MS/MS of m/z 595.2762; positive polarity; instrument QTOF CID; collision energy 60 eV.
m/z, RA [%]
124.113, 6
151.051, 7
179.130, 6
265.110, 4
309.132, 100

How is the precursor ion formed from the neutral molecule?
[2M+Na]+
Molecular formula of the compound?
C15H18N4O2
What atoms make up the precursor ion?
C30H36N8NaO4+
Major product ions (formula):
309.132 C15H18N4NaO2+, 151.051 C7H7N2O2+
Tentative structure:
CC1Cc2c(C(=O)NCc3ccccn3)n[nH]c2C(C)O1
Give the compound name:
rac-(5R,7S)-5,7-dimethyl-N-[(pyridin-2-yl)methyl]-1H,4H,5H,7H-pyrano[3,4-c]pyrazole-3-carboxamide
